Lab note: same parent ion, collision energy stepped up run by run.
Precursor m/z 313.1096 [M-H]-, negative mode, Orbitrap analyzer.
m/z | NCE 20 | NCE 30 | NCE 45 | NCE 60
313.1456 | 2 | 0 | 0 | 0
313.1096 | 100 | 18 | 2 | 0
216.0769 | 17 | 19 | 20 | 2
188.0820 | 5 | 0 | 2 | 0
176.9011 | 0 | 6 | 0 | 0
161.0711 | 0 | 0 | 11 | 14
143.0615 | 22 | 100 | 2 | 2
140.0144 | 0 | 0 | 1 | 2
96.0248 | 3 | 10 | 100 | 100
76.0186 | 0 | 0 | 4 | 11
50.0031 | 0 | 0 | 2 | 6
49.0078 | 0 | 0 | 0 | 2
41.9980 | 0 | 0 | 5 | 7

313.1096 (C16H14FN4O2-) rules the low-energy spectrum, and 96.0248 (C5H3FN-) rules the high-energy one.
1. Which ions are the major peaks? 216.0769 C11H10N3O2-; 143.0615 C9H7N2-; 96.0248 C5H3FN-; 76.0186 C5H2N-
2. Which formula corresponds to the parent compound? C16H15FN4O2
3. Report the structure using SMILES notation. O=C(NCc1cncc(N2CCCC2=O)c1)c1cncc(F)c1
